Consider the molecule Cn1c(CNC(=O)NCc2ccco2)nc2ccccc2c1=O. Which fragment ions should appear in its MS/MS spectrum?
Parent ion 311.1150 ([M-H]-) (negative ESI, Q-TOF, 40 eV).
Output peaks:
data = {
    102.035: 74,
    159.057: 100,
    188.085: 16
}
Ion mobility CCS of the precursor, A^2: 172.4
